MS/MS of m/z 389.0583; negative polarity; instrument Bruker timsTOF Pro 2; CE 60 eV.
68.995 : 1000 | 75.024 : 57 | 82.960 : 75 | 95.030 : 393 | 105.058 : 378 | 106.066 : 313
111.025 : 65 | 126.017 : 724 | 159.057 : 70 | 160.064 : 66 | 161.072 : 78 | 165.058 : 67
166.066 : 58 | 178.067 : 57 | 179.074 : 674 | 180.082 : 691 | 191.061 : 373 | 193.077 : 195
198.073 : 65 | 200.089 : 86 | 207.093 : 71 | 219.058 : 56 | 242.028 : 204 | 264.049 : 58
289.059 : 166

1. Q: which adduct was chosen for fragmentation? [M-H]-
2. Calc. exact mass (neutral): 390.0661
3. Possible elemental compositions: C16H14F4N2O3S (-1.4 ppm), C11H17F2N2O9P (+4.1 ppm), C10H17ClF2N6O4S (-8.4 ppm); 217 CHNOPSFCl formulas within 10 ppm
4. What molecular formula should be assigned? C16H14F4N2O3S
5. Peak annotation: 264.049 C13H11FNO2S-, 242.028 C13H8NO2S-, 161.072 C9H9N2O-, 159.057 C9H7N2O-, 126.017 C3H3F3NO-, 106.066 C7H8N-, 95.030 C6H4F-, 68.995 CF3-
6. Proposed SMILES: CN(Cc1cccc(NS(=O)(=O)c2ccccc2F)c1)C(=O)C(F)(F)F
